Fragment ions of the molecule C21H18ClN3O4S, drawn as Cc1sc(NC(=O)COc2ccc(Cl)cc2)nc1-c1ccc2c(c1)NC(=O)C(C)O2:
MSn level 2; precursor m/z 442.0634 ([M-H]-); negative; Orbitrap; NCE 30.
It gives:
data = [(126.9951, 1.00, "C6H4ClO-"), (151.0064, 0.08), (209.0116, 0.08), (232.0428, 0.04, "C12H10NO2S-"), (247.0537, 0.06), (255.0764, 0.08), (259.0534, 0.03), (274.0646, 0.15), (275.0486, 0.66), (286.0646, 0.22), (314.0594, 0.42), (384.0565, 0.55, "C19H15ClN3O2S-"), (442.0620, 0.24, "C21H17ClN3O4S-")]
